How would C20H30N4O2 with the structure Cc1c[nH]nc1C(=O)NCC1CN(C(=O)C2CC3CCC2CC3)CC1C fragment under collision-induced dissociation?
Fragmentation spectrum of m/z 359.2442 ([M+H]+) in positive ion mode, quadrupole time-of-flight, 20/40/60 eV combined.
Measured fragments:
359.245 <100.0>
223.156 <91.8>
109.102 <27.6>
109.040 <18.5>
205.146 <8.0>
98.097 <6.8>
122.072 <4.3>
115.124 <4.3>
96.081 <2.5>
111.056 <2.3>
Collision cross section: 191.8
